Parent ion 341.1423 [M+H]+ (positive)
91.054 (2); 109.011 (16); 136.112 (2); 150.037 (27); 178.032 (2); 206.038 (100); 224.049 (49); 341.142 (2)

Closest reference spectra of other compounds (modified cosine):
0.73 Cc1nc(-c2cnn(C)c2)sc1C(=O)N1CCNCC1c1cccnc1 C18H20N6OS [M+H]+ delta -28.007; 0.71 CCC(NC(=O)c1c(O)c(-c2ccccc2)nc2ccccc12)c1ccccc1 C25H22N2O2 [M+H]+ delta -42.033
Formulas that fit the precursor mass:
C17H24O5S (+1.7 ppm), C18H20N4OS (-2.2 ppm), C20H21ClN2O (+2.3 ppm), C12H19F3N4O4 (-2.4 ppm); 31 CHNOPSFCl formulas within 5 ppm
Determine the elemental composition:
C18H20N4OS
Structure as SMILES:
Cc1nc(C)c(-c2cc(C(=O)NCCCc3ccccc3)n[nH]2)s1
Which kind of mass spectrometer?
Orbitrap ID-X
Energy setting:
NCE 45%
